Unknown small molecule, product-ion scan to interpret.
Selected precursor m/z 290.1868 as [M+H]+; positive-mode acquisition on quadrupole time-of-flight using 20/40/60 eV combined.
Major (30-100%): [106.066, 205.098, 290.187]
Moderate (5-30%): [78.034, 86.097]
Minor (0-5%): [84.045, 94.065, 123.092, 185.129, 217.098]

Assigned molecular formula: C16H23N3O2. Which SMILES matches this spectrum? CC(C)CN1CC(C(=O)NCCc2ccccn2)CC1=O.
